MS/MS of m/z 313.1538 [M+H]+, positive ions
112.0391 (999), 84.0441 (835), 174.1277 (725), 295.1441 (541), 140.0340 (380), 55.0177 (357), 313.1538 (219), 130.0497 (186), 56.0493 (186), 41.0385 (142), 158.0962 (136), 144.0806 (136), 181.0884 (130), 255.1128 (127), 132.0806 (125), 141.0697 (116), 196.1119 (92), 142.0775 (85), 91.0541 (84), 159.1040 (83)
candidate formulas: C8H18F2N8O3 (-1.5 ppm), C18H20N2O3 (-2.8 ppm), C11H25N2O6P (+4.8 ppm); 18 CHNOPSFCl formulas within 5 ppm
formula: C18H20N2O3
precursor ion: C18H21N2O3+
smiles: C1(C)=CC(C)(C)N(C(=O)CN2C(=O)CCC2=O)c2ccccc21
instrument: Orbitrap ID-X, MSn scans merged into one pseudo-MS2
collision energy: merged NCE 20/30/40/60
